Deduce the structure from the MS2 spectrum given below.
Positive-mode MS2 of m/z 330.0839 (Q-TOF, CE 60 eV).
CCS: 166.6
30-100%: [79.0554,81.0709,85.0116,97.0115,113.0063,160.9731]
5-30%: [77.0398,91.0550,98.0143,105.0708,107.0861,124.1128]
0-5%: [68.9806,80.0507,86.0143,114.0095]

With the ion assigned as [M+H]+, the free molecule has mass 330.0839 - 1.0073 = 329.0766.
Candidates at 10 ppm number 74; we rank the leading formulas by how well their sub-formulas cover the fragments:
C9H14F3N5O3S -1.0 ppm, 100%
C12H13F2N5O2S +2.5 ppm, 100%
C14H19NO4S2 +3.3 ppm, 100%
C12H16FN5OS2 -4.3 ppm, 100%
Parsimony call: C14H19NO4S2 (+3.3 ppm, RDBE 6) beats C9H14F3N5O3S, which covers the fragments equally but needs more heteroatom kinds.
Breaking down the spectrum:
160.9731 C5H5O2S2+, loss of C9H15NO2
124.1128 C8H14N+, loss of C6H6O4S2
107.0861 C8H11+, loss of C6H9NO4S2
97.0115 C5H5S+, loss of C9H15NO4S
91.0550 C7H7+, loss of C7H13NO4S2
85.0116 C4H5S+, loss of C10H15NO4S
81.0709 C6H9+, loss of C8H11NO4S2
79.0554 C6H7+, loss of C8H13NO4S2
77.0398 C6H5+, loss of C8H15NO4S2
Bond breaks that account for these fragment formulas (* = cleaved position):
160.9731 *S(=O)(=O)c1cc(C)cs1
124.1128 *C1CC2CCCCC2N1*
97.0115 *c1cc(C)cs1
85.0116 *c1csc(*)c1
Answer: C14H19NO4S2, Cc1csc(S(=O)(=O)N2C(C(=O)O)CC3CCCCC32)c1
